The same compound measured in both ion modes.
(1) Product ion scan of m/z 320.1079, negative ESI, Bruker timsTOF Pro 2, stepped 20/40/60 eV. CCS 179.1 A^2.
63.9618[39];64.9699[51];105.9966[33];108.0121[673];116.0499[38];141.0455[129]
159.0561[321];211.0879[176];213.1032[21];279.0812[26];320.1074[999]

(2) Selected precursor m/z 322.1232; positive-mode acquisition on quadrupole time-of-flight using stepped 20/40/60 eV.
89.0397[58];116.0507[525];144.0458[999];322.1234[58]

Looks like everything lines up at 321.1152 from 320.1079 as [M-H]-, 321.1159 from 322.1232 as [M+H]+ neutral.
What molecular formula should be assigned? C15H19N3O3S
What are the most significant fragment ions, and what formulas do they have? from the [M-H]- precursor, 211.0879 C13H11N2O-, 159.0561 C9H7N2O-, 141.0455 C9H5N2-, 108.0121 C2H6NO2S-, 64.9699 HO2S-
Annotation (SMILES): CCNS(=O)(=O)C1CCN(C(=O)c2cccc3cc[nH]c23)C1
